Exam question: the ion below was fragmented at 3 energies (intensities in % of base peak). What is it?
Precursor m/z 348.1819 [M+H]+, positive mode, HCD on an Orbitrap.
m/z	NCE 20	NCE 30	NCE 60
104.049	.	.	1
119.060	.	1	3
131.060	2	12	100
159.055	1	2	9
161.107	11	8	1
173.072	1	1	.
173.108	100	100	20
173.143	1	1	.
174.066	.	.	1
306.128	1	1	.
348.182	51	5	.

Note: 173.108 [C11H13N2+] is the top peak at low CE, replaced by 131.060 [C8H7N2+] once the energy is high.
FRAGMENTS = 173.108 C11H13N2+, 161.107 C10H13N2+, 131.060 C8H7N2+
FORMULA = C20H21N5O
SMILES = CC(C)n1cnc2cc(CNC(=O)c3nn(C)c4ccccc34)ccc21
NAME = 1-METHYL-N-{[1-(PROPAN-2-YL)-1H-1,3-BENZODIAZOL-5-YL]METHYL}-1H-INDAZOLE-3-CARBOXAMIDE
